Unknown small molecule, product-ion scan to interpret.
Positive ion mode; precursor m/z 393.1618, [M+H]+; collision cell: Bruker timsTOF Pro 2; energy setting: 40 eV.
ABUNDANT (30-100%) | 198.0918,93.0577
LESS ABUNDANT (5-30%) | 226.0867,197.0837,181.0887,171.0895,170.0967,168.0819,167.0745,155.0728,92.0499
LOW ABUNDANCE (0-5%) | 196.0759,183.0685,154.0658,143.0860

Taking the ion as [M+H]+, the neutral mass is 393.1618 - 1.0073 = 392.1545 Da.
Elemental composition C23H21FN2O3 (+2.3 ppm, RDBE 14), picked from 129 formulas within 10 ppm.
Main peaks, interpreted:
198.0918 C13H12NO+, loss of C10H10FNO2
197.0837 C13H11NO+, loss of C10H11FNO2
181.0887 C13H11N+, loss of C10H11FNO3
170.0967 C12H12N+, loss of C11H10FNO3
168.0819 C9H11FNO+, loss of C14H11NO2
93.0577 C6H7N+, loss of C17H15FNO3
92.0499 C6H6N+, loss of C17H16FNO3
Proposed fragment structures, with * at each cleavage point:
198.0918 *Cc1cccc(OCc2cccnc2)c1
197.0837 *Cc1cccc(OCc2cccnc2)c1
168.0819 *N1CC(C)Oc2cc(F)ccc21
93.0577 *Cc1cccnc1
Solution: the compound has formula C23H21FN2O3 and SMILES CC1CN(C(=O)Cc2cccc(OCc3cccnc3)c2)c2ccc(F)cc2O1.
